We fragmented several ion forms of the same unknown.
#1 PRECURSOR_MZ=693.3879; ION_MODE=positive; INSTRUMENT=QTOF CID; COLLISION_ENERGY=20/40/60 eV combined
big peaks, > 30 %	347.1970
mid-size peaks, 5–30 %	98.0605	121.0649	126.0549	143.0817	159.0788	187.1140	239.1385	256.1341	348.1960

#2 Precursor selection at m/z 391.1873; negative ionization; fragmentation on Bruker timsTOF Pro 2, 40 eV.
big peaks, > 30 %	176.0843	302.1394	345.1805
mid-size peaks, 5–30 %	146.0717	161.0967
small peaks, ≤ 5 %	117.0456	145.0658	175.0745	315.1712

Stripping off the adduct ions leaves 346.1903 from 693.3879 as [2M+H]+; 346.1891 from 391.1873 as [M+HCOO]-.
formula: C19H26N2O4
fragments: from the [2M+H]+ precursor, 347.1970 C19H27N2O4+, 239.1385 C12H19N2O3+, 159.0788 C11H11O+, 143.0817 C6H11N2O2+, 126.0549 C6H8NO2+
smiles: c1cc(C2(CNC(=O)C3CC(=O)N(C)C3)CCOCC2)ccc1OC
